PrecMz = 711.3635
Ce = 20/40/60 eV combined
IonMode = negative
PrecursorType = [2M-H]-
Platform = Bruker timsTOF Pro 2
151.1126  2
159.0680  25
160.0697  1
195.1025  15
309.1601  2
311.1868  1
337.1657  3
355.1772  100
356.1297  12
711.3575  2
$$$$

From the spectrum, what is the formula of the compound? C19H24N4O3. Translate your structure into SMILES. CC(CC(=O)O)(C(=O)Nc1cccc(-n2ccnn2)c1)C1CCCCC1.
